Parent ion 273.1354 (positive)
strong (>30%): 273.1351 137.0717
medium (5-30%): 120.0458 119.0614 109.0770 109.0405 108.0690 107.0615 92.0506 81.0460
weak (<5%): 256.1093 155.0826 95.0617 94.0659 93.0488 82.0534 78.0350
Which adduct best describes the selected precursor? [M+H]+
Anyone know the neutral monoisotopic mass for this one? 272.1273
Formulas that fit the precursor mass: C14H16N4O2 (+2.9 ppm), C9H16F4N4O (+7.7 ppm), C11H22F2O3S (+8.6 ppm); 19 CHNOPSFCl formulas within 10 ppm
State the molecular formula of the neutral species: C14H16N4O2
Ion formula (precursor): C14H17N4O2+
What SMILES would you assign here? Cc1cnccc1C(=O)NC1(c2ncc[nH]2)CCOC1
Which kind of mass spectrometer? Bruker timsTOF Pro 2
Energy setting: 20/40/60 eV combined
Collision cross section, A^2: 164.5
